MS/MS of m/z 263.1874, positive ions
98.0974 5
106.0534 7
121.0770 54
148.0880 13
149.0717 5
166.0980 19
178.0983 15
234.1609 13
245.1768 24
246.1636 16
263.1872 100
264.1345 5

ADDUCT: [M+H]+
NEUTRAL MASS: 262.1794
FORMULA: C14H22N4O
RDBE: 6
GROUPS: amide, secondary amine, pyridine, pyrrolidine
NAME: 4-(dimethylamino)-N-(2,2-dimethylpyrrolidin-3-yl)pyridine-2-carboxamide
SMILES: C1(NC(=O)c2cc(N(C)C)ccn2)CCNC1(C)C
INSTRUMENT: Bruker timsTOF Pro 2
COLLISION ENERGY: stepped 20/40/60 eV
CCS: 166.0
